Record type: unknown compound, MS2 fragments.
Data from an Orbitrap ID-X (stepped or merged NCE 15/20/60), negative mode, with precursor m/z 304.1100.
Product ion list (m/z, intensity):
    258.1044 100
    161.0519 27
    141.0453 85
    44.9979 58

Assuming [M+HCOO]-, subtracting the adduct gives 304.1100 - 44.9982 = 259.1118 Da for the neutral.
Searched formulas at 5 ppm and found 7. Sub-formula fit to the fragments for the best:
C14H14FN3O -1.1 ppm, 100%
C6H18FN5O3S +1.4 ppm, 100%
C17H13N3 +3.3 ppm, 90%
Tie-break: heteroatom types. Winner C14H14FN3O (-1.1 ppm, RDBE 9); runner-up C6H18FN5O3S needs more element kinds.
Proposed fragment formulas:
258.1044 C14H13FN3O-, loss of formic acid from the adduct (CH2O2)
161.0519 C9H6FN2-, loss of C6H9NO3
141.0453 C9H5N2-, loss of C6H10FNO3
Structural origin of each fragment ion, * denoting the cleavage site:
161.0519 *c1cc(-c2ccn[nH]2)ccc1F
141.0453 *c1ccc(-c2ccn[nH]2)cc1*
The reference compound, O=C(NCC1CC1)c1cc(-c2ccn[nH]2)ccc1F, has the formula C14H14FN3O.
